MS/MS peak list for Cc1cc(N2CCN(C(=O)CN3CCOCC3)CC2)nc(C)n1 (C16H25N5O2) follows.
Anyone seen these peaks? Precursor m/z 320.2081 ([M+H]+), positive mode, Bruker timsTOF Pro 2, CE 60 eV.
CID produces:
Peak,MZ,relative abundance,Ion
1,100.0767,999,C5H10NO+
2,108.0691,328,C6H8N2+
3,124.0884,94,C6H10N3+
4,136.0879,357,C7H10N3+
5,137.0953,296,
6,150.1033,565,C8H12N3+
7,191.1296,95,C10H15N4+
8,193.1455,99,C10H17N4+
